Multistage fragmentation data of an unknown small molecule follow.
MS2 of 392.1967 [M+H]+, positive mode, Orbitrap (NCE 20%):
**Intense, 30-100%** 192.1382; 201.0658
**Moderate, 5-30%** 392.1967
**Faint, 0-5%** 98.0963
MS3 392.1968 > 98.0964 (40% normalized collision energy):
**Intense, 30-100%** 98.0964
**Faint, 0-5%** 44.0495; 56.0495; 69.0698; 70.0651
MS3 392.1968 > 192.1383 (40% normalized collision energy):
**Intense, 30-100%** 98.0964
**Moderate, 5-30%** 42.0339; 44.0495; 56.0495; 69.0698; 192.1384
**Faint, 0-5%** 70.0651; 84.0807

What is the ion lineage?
C23H26N3O3+ -(C17H14N2O3)-> C6H12N+
C23H26N3O3+ -(C11H8N2O2)-> C12H18NO+
What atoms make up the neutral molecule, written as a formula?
C23H25N3O3
Putative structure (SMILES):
O=C(CCc1nc2ccccc2c(=O)[nH]1)N1CCC(COc2ccccc2)CC1
